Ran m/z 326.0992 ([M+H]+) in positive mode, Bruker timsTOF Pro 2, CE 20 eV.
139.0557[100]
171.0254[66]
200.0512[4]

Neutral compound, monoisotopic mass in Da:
325.0926
Formula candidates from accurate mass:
C16H14F3NO3 (-2.0 ppm), C9H14F3N7OS (-4.1 ppm), C9H19F4N3OS2 (+4.2 ppm); 66 CHNOPSFCl formulas within 10 ppm
Candidate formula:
C16H14F3NO3
Neutral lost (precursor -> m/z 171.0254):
C8H10FNO
What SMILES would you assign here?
COc1ccc(CNC(=O)c2ccccc2OC(F)F)c(F)c1
Which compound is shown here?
2-(difluoromethoxy)-N-[(2-fluoro-4-methoxyphenyl)methyl]benzamide
